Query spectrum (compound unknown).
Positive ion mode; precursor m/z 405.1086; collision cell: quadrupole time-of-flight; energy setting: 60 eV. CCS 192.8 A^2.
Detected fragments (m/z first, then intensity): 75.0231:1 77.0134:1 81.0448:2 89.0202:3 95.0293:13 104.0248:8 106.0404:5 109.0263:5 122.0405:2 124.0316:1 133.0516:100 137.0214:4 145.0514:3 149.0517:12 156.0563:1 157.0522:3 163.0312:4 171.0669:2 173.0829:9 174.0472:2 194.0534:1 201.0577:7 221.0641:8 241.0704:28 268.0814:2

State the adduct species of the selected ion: [M+H]+. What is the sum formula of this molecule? C18H12F4N6O. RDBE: 14. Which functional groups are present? aniline nitrogen, nitrile, benzene ring, pyrrolidine, pyrimidine, trifluoromethyl, aryl fluoride. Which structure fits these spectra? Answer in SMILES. N#Cc1nccc(N2CCC(c3nc(-c4cccc(F)c4)no3)(C(F)(F)F)C2)n1.
